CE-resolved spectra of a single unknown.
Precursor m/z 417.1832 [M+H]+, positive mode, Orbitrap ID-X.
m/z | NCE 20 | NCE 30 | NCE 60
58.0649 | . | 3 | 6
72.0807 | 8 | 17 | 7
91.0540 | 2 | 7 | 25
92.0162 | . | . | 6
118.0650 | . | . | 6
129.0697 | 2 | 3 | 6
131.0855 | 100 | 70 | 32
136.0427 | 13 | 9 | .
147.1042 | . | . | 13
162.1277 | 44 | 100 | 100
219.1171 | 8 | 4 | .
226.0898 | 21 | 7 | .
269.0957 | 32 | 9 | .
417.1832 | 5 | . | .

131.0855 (C10H11+) is most intense at low collision energy but is overtaken by 162.1277 (C11H16N+) at high collision energy.
{"fragments": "269.0957 C12H17N2O3S+, 226.0898 C11H16NO2S+, 162.1277 C11H16N+, 147.1042 C10H13N+, 136.0427 C4H10NO2S+, 131.0855 C10H11+, 91.0540 C7H7+, 72.0807 C4H10N+", "formula": "C22H28N2O4S", "smiles": "CCN(CC)S(=O)(=O)c1ccc(CNC(=O)C2(O)CCc3ccccc3C2)cc1"}
